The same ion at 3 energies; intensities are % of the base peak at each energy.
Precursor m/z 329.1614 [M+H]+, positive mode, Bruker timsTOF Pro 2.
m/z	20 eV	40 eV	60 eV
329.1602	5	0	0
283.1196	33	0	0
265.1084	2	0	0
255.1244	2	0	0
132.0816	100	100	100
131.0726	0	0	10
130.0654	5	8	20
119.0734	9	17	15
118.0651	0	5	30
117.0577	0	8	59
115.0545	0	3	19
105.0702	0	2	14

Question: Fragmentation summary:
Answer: 283.1196 C15H15N4O2+, 132.0816 C9H10N+, 130.0654 C9H8N+, 119.0734 C8H9N+, 118.0651 C8H8N+, 117.0577 C8H7N+, 115.0545 C9H7+, 105.0702 C8H9+
Question: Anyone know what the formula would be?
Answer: C17H20N4O3
Question: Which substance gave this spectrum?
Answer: ethyl 5-[2-(2,3-dihydro-1H-indol-1-yl)acetamido]-1-methyl-1H-pyrazole-4-carboxylate
Question: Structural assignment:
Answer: O=C(OCC)c1cnn(C)c1NC(=O)CN1CCc2ccccc21
